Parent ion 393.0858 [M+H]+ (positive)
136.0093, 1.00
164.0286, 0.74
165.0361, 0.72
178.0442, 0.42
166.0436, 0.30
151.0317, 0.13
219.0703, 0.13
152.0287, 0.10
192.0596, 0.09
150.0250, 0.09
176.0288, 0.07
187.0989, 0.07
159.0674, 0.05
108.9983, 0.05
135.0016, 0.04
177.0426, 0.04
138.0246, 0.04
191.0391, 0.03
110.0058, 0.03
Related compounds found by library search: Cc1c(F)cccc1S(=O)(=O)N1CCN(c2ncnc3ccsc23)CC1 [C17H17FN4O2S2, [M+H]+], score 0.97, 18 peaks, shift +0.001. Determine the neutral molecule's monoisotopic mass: 392.0777. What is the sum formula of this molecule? C17H17FN4O2S2. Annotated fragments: 219.0703 C10H11N4S+; 191.0391 C8H7N4S+; 166.0436 C7H8N3S+; 136.0093 C6H4N2S+; 135.0016 C6H3N2S+. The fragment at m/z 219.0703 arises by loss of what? C7H7FO2S. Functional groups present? sulfonamide, benzene ring, piperazine, thiophene, pyrimidine, aryl fluoride. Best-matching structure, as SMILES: Cc1ccc(F)c(S(=O)(=O)N2CCN(c3ncnc4ccsc34)CC2)c1. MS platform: Bruker timsTOF Pro 2. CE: 60 eV. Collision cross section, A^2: 186.9.
